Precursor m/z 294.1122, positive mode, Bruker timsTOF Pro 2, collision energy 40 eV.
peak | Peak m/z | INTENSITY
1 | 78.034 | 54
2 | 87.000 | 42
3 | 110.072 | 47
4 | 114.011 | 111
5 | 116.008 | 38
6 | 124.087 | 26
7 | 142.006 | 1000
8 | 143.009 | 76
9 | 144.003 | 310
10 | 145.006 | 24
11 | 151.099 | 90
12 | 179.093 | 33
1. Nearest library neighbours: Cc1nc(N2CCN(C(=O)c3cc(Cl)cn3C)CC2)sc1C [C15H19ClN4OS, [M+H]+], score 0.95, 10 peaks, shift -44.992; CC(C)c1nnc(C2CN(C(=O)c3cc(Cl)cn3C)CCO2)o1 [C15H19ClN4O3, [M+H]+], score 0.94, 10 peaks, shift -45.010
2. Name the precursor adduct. [M+H]+
3. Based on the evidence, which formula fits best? C13H16ClN5O
4. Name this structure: 4-chloro-2-{3-ethyl-5H,6H,7H,8H-[1,2,4]triazolo[4,3-a]pyrazine-7-carbonyl}-1-methyl-1H-pyrrole
5. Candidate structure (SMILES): CCc1nnc2n1CCN(C(=O)c1cc(Cl)cn1C)C2
